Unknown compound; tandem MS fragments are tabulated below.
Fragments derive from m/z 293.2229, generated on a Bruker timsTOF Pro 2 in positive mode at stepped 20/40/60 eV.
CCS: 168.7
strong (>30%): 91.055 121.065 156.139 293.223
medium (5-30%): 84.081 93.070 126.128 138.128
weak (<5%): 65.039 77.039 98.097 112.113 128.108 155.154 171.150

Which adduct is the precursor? [M+H]+
Which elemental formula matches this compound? C17H28N2O2
What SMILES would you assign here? OC(C)(C)CN1CCC(NCc2ccccc2OC)CC1
